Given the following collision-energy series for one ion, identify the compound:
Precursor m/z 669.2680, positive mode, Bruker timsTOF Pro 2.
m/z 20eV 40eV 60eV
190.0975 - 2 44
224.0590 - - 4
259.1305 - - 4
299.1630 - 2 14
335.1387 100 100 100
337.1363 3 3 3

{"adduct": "[2M+H]+", "fragments": "335.1387 C15H20ClN6O+, 190.0975 C10H12N3O+", "formula": "C15H19ClN6O", "smiles": "Cn1ncc(N2CCC(c3nncn3C3CC3)CC2)c(Cl)c1=O"}
